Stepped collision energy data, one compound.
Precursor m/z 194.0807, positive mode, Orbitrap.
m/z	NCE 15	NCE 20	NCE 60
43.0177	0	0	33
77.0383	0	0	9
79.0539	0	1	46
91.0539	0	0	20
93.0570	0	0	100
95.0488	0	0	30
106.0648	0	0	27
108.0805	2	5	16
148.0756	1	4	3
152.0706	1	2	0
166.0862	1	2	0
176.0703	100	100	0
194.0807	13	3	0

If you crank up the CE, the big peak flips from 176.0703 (C10H10NO2+) to 93.0570 (C6H7N+).
- Ion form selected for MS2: [M+H]+
- Molecular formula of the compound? C10H11NO3
- Top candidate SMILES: CC(=O)Nc1cc(C(=O)O)ccc1C
- Record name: 3-acetamido-4-methylbenzoic acid
